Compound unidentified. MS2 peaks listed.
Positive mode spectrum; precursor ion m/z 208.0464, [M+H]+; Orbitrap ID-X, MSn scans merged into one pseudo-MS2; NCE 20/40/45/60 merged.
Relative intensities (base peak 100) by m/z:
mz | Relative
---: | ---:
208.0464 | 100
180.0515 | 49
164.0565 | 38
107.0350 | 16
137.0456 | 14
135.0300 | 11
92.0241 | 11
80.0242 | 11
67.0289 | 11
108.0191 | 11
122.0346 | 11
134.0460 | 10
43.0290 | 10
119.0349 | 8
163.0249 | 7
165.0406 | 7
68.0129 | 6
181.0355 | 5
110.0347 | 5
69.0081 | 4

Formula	C7H5N5O3
Name	pterin-6-carboxylic acid
Smiles	c1(=O)nc(N)[nH]c2ncc(C(=O)O)nc12
